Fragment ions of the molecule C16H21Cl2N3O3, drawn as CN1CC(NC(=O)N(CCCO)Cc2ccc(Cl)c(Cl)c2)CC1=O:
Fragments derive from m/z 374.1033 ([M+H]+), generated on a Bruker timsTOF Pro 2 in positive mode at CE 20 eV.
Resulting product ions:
98.0607 45 C5H8NO+
115.0872 56 C5H11N2O+
158.9768 100 C7H5Cl2+
176.0032 14 C7H8Cl2N+
234.0452 98 C10H14Cl2NO+
260.0246 43 C11H12Cl2NO2+
277.0513 39 C11H15Cl2N2O2+
374.1042 44 C16H22Cl2N3O3+
